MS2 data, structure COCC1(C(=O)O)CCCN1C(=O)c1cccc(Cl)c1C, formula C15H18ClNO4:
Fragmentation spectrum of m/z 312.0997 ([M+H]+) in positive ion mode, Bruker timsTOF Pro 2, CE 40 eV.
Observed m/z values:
strong (>30%): 125.0155 [C7H6Cl+] 153.0110 [C8H6ClO+]
medium (5-30%): 280.0754 [C14H15ClNO3+]
weak (<5%): 89.0386 [C7H5+] 114.0920 [C6H12NO+]
